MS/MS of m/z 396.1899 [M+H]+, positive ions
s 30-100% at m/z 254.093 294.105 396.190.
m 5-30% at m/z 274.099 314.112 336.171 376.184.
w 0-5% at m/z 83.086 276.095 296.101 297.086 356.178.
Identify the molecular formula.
C20H24F3N3O2
Fragment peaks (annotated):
376.184 C20H24F2N3O2+, 356.178 C20H23FN3O2+, 336.171 C20H22N3O2+, 314.112 C14H15F3N3O2+, 297.086 C14H12F3N2O2+, 294.105 C14H14F2N3O2+, 274.099 C14H13FN3O2+, 254.093 C14H12N3O2+
Mass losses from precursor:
FH (hydrogen fluoride) to 376.184
Elucidated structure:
CC(Cc1nc(CC(=O)NC2CCCCC2)no1)c1cccc(C(F)(F)F)c1
Proposed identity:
N-cyclohexyl-2-(5-{2-[3-(trifluoromethyl)phenyl]propyl}-1,2,4-oxadiazol-3-yl)acetamide
Instrument:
Bruker timsTOF Pro 2
CE:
20 eV
CCS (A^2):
188.8
